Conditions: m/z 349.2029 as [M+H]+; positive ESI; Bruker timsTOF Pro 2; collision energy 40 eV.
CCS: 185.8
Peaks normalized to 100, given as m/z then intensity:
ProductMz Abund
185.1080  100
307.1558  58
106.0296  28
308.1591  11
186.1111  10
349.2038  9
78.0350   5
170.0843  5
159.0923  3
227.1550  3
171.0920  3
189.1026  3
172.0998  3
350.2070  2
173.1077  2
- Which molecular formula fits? C21H24N4O
- Translate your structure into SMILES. c1ccc(C(=O)N2CCCC(c3nc4ccccc4n3C(C)C)C2)cn1
